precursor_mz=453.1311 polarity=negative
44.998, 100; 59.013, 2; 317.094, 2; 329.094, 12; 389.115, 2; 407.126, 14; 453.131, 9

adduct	[M+HCOO]-
neutral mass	408.1340
formula	C21H25ClO6
rdbe	9
class	Organic oxygen compounds > Organooxygen compounds > Carbohydrates and carbohydrate conjugates
name	Dapagliflozin
smiles	C1(O)C(CO)OC(c2ccc(Cl)c(Cc3ccc(OCC)cc3)c2)C(O)C1O
instrument	Orbitrap ID-X
collision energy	stepped or merged NCE 15/20/60
